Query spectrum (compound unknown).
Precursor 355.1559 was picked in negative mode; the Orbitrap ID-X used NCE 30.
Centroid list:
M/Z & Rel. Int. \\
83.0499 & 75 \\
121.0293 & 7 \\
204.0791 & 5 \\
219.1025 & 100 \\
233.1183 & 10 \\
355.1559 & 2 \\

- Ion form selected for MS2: [M-H]-
- Exact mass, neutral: 356.1624
- Top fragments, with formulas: 233.1183 C14H17O3-; 219.1025 C13H15O3-; 204.0791 C12H12O3-; 121.0293 C7H5O2-; 83.0499 C5H7O-
- Loss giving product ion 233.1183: C7H6O2
- Formula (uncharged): C21H24O5
- Assign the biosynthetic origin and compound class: Shikimates and Phenylpropanoids > Diarylheptanoids
- Structural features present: ketone; phenol; methoxy; benzene ring
- Structure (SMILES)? COc1cc(CCC=CC(=O)CCc2ccc(O)c(OC)c2)ccc1O
- Proposed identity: Gingerenone A
